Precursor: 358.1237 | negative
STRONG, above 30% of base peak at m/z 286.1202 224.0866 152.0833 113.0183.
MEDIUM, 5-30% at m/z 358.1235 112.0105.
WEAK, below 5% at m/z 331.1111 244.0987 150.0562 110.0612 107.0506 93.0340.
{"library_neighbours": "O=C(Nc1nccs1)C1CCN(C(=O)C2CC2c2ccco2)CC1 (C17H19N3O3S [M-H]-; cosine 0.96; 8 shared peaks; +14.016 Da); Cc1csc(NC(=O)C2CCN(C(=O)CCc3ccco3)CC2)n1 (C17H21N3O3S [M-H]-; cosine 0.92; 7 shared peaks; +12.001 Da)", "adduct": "[M-H]-", "formula": "C18H21N3O3S", "fragments": "224.0866 C10H14N3OS-; 113.0183 C4H5N2S-; 112.0105 C4H4N2S-", "smiles": "Cc1csc(NC(=O)C2CCN(C(=O)C3CC3c3ccco3)CC2)n1", "name": "1-[2-(furan-2-yl)cyclopropanecarbonyl]-N-(4-methyl-1,3-thiazol-2-yl)piperidine-4-carboxamide", "instrument": "Bruker timsTOF Pro 2", "collision_energy": "40 eV", "ccs": "196.9"}
